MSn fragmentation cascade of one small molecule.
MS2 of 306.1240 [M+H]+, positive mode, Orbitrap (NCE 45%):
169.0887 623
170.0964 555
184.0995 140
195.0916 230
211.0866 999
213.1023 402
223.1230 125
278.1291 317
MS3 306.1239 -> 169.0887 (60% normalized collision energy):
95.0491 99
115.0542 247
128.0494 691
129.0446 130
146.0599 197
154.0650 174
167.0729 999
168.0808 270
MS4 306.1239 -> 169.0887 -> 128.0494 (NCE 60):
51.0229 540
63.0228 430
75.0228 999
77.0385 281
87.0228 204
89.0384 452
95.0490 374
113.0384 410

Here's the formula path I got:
C18H16N3O2+ -(C6H5N2O2)-> C12H11N+ -(C3H5)-> C9H6N+
Which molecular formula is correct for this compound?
C18H15N3O2
Identify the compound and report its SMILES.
O=C(NN=Cc1ccoc1)c1cc(C2CC2)nc2ccccc12
